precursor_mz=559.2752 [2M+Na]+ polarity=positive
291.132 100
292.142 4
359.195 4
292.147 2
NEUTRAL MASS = 268.1423
FORMULA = C13H20N2O4
PRECURSOR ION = C26H40N4NaO8+
INSTRUMENT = Bruker timsTOF Pro 2
COLLISION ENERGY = stepped 20/40/60 eV
CCS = 243.0
